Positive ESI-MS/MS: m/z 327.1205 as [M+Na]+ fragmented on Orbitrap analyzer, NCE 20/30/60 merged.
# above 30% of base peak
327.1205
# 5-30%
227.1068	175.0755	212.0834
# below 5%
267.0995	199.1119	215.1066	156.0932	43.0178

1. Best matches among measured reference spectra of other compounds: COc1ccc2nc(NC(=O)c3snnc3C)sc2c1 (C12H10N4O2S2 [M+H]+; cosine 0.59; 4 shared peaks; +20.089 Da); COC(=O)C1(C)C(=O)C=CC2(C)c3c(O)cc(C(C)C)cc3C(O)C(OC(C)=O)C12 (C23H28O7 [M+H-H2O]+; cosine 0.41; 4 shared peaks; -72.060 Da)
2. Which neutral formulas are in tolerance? C17H20O5 (+0.7 ppm), C11H13FN10 (+1.4 ppm), C10H17F5N4O (-3.2 ppm); 19 CHNOPSFCl formulas within 5 ppm
3. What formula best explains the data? C17H20O5
4. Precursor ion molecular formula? C17H20NaO5+
5. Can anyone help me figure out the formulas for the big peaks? 227.1068 C15H15O2+, 212.0834 C14H12O2+, 175.0755 C11H11O2+
6. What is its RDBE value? 8
7. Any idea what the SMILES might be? CC(=O)OC1c2c(C)coc2C(=O)C23OC2CCC(C)C13C
8. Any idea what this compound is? 1,10-Epoxydecompositin
9. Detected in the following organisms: Senecio lopezii, Kleinia grandiflora, Euryops linifolius
